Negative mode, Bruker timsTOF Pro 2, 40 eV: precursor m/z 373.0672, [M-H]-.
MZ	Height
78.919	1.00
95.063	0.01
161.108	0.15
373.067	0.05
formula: C17H19BrN4O
smiles: Cn1nccc1C12CCC(C1)C2C(=O)NCc1cncc(Br)c1
